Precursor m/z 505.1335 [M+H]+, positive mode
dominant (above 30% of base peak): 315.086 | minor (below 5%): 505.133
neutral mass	504.1268
formula	C24H24O12
smiles	COC(=O)C1OC(Oc2cc3oc(-c4ccc(OC)cc4)cc(=O)c3c(O)c2OC)C(O)C(O)C1O
name	Comanthosid A
reported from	Comanthosphace japonica
instrument	Orbitrap ID-X
collision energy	NCE 20%
